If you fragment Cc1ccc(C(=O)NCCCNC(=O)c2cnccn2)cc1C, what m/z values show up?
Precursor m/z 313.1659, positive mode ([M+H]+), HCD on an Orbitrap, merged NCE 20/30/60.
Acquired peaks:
m/z	Intensity	assignment
313.166	0.128	C17H21N4O2+
164.082	0.077	C8H10N3O+
163.098	0.079	C8H11N4+
133.076	0.140
133.065	1.000	C9H9O+
123.081	0.091
105.070	0.219	C8H9+
103.054	0.020	C8H7+
79.054	0.042
